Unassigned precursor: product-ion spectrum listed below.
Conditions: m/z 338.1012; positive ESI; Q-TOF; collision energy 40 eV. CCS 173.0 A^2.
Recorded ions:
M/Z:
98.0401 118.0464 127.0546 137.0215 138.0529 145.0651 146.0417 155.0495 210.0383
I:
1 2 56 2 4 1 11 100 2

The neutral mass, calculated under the [M+H]+ assumption, is 338.1012 - 1.0073 = 337.0939 Da.
Of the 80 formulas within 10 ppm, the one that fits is C17H14F3NO3 (+4.0 ppm, RDBE 10).
Which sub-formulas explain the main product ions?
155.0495 C11H7O+, loss of C6H8F3NO2
146.0417 C6H6F2NO+, loss of C11H9FO2
138.0529 C5H7F3N+, loss of C12H8O3
127.0546 C10H7+, loss of C7H8F3NO3
Fragments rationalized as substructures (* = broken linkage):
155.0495 *C(=O)c1ccc2ccccc2c1
138.0529 *N1CCC(*)(C(F)(F)F)C1
127.0546 *c1ccc2ccccc2c1
Our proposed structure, O=C(c1ccc2ccccc2c1)N1CCC(C(=O)O)(C(F)(F)F)C1, matches the formula C17H14F3NO3.
